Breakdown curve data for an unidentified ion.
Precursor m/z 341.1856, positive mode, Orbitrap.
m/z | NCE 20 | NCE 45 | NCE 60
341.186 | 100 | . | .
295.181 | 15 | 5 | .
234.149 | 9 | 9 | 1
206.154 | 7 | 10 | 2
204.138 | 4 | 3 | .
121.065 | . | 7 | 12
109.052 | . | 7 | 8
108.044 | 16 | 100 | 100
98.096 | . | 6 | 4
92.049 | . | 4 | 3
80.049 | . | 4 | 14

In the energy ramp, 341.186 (C20H25N2O3+) starts as the base peak and 108.044 (C6H6NO+) ends as it.
adduct	[M+H]+
fragments	295.181 C19H23N2O+; 206.154 C13H20NO+; 121.065 C8H9O+; 108.044 C6H6NO+; 80.049 C5H6N+
formula	C20H24N2O3
smiles	COc1ccc(CC2CCN(C(=O)C(O)c3cccnc3)CC2)cc1
